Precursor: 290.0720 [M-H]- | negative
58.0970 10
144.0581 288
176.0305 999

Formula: C12H13N5O2S
Fragments: 176.0305 C8H6N3S-; 144.0581 C8H6N3-
Smiles: c1cccc(-n2cnnc2SCC(=O)NC(=O)NC)c1
Instrument: Bruker timsTOF Pro 2
Collision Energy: 20/40/60 eV combined
Ccs: 169.9
